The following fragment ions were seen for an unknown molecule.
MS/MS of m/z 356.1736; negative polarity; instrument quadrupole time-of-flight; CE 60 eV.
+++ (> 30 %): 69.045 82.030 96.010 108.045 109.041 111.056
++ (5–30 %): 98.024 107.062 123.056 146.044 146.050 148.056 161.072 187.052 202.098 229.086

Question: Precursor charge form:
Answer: [M-H]-
Question: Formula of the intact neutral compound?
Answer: C18H23N5O3
Question: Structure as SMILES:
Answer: Cc1ncc(CNC(=O)C2CC(=O)N(C3CC3)C2c2cnn(C)c2C)o1
